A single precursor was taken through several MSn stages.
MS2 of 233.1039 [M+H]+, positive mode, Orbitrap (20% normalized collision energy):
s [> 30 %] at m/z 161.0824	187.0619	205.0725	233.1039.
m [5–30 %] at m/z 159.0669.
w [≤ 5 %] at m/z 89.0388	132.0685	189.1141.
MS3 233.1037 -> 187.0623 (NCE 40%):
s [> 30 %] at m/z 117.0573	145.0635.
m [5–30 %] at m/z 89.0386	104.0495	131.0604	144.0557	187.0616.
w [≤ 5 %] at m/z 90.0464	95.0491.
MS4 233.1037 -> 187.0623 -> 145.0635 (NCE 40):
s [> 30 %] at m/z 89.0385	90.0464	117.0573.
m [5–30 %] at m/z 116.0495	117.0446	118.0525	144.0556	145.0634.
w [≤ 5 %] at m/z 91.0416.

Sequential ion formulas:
C11H13N4O2+ -(C2H6O)-> C9H7N4O+ -(CNO)-> C8H7N3+
Formula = C11H12N4O2
Class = Diazanaphthalenes / Benzodiazines
Smiles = CCOC(=O)NNc1nncc2ccccc12
Name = todralazine
